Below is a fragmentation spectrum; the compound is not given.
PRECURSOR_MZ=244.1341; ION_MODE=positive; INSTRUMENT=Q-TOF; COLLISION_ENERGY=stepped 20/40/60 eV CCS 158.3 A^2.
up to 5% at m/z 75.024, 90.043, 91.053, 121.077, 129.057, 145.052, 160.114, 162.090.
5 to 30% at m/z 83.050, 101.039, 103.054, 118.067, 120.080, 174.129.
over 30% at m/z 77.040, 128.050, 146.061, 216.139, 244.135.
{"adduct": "[M+H-H2O]+", "formula": "C15H19NO3", "smiles": "CC(C)(CC(=O)O)CC(=O)N1CCc2ccccc21"}
